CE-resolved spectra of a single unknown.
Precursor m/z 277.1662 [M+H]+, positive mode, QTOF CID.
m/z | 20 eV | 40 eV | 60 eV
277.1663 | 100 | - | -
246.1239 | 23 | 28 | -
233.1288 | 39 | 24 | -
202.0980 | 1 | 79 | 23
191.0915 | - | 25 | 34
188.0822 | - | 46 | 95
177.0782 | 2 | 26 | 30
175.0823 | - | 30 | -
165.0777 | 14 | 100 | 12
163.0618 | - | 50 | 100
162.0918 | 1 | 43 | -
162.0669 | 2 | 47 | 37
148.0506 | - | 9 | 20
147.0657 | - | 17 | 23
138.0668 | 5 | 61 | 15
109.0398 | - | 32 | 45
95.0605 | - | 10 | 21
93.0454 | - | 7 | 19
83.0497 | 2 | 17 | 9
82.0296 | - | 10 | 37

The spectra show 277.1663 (C14H21N4O2+) as the strongest signal at low energy, with 163.0618 (C7H7N4O+) taking its place at high energy.
Assigned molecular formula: C14H20N4O2
Propose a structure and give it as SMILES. Cc1noc2ncnc(N(C)CCC3CCOCC3)c12
